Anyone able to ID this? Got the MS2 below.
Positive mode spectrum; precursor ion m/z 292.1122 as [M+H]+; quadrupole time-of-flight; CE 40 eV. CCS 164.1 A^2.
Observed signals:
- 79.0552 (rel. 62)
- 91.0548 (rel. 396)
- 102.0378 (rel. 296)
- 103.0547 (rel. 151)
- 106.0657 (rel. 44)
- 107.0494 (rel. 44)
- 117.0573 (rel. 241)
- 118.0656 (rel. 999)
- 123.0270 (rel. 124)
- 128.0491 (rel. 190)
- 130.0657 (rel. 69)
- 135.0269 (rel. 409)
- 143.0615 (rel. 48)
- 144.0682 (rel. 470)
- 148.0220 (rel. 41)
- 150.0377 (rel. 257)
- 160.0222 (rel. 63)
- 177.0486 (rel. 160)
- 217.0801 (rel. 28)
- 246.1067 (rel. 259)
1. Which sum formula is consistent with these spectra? C14H17N3O2S
2. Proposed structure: CC(C)c1nsc(NC(Cc2ccccc2)C(=O)O)n1
